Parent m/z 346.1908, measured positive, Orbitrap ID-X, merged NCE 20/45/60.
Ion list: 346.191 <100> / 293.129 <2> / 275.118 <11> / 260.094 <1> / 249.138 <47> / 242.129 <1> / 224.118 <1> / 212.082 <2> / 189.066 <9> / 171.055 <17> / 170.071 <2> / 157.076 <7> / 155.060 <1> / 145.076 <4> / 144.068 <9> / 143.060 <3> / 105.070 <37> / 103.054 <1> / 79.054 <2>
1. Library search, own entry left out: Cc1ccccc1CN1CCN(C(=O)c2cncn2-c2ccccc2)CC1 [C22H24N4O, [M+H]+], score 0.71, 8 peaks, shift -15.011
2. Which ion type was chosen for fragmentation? [M+H]+
3. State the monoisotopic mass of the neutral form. 345.1841
4. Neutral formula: C22H23N3O
5. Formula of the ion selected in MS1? C22H24N3O+
6. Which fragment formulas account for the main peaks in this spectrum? 249.138 C17H17N2+, 171.055 C10H7N2O+, 105.070 C8H9+
7. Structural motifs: amide; benzene ring; pyridine
8. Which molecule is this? N-(CYCLOPROPYLMETHYL)-1-[(2-METHYLPHENYL)METHYL]-4-(PYRIDIN-4-YL)-1H-PYRROLE-2-CARBOXAMIDE
9. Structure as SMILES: Cc1ccccc1Cn1cc(-c2ccncc2)cc1C(=O)NCC1CC1
